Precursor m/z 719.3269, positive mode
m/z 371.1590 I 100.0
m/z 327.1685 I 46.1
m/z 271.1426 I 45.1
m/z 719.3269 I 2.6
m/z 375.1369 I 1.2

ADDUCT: [2M+Na]+
NEUTRAL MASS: 348.1685
FORMULA: C18H24N2O5
RDBE: 8
SMILES: COc1ccc(NC(=O)C(C)C(=O)O)cc1NC(=O)C1CCCCC1
INSTRUMENT: Bruker timsTOF Pro 2
COLLISION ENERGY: 20/40/60 eV combined
CCS: 260.5
